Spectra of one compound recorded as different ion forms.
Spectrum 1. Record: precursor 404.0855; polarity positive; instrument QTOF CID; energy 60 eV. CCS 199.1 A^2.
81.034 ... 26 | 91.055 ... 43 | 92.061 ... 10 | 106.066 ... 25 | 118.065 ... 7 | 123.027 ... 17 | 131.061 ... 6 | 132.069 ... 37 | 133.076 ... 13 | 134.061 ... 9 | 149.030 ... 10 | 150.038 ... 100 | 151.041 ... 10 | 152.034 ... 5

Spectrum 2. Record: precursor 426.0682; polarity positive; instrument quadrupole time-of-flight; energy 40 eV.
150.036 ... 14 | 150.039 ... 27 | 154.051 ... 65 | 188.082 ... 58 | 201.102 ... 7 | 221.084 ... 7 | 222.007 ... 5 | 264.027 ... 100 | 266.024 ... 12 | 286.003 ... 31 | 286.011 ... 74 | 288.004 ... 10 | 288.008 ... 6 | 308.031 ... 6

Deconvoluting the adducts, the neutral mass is 403.0782 from 404.0855 as [M+H]+; 403.0790 from 426.0682 as [M+Na]+.
FORMULA: C17H17N5O3S2
FRAGMENTS: from the [M+Na]+ precursor, 264.027 C11H10N3OS2+
SMILES: Cc1ccc(Nc2nnc(SCC(=O)NC(=O)NCc3ccco3)s2)cc1
